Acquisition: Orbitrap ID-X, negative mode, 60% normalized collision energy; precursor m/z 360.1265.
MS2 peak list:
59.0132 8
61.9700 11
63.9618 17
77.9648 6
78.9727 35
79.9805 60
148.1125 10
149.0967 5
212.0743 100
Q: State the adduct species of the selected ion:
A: [M-H]-
Q: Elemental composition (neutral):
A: C19H23NO4S
Q: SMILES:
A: CCc1ccc(CC)c(S(=O)(=O)NC(CC(=O)O)c2ccccc2)c1
